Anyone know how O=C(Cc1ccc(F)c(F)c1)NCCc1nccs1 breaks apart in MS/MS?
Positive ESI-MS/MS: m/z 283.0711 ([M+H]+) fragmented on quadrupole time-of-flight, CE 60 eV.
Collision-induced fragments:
major: 112.0221 127.0358. moderate: 100.0219 101.0204 107.0295 114.0179. minor: 77.0389.
CCS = 162.6
